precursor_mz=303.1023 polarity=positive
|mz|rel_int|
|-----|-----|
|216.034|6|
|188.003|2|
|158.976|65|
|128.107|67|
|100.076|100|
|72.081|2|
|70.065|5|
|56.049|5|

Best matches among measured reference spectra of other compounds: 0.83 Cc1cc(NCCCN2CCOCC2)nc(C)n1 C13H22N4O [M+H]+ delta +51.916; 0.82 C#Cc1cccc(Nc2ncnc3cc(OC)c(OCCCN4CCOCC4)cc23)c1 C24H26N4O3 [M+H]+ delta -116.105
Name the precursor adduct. [M+H]+
Neutral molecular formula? C14H20Cl2N2O
Annotate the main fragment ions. 216.034 C10H12Cl2N+; 158.976 C7H5Cl2+; 128.107 C7H14NO+; 100.076 C5H10NO+; 70.065 C4H8N+; 56.049 C3H6N+
Which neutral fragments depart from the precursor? C4H9NO (morpholine) to 216.034
Which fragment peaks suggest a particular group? 100.076 = methylene-morpholinium
What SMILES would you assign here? Clc1cccc(Cl)c1CNCCCN1CCOCC1
Instrument: Orbitrap ID-X
CE: 60% (normalized)
